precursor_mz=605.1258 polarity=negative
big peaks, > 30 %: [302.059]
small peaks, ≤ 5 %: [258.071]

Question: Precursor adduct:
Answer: [2M-H]-
Question: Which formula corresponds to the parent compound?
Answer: C16H14ClNO3
Question: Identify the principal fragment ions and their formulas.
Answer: 302.059 C16H13ClNO3-
Question: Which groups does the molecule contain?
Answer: carboxylic acid; amide; benzene ring; aryl chloride
Question: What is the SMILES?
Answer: Cc1c(NC(=O)Cc2ccc(Cl)cc2)cccc1C(=O)O
Question: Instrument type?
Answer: Bruker timsTOF Pro 2
Question: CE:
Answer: 20 eV
Question: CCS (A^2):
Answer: 233.9
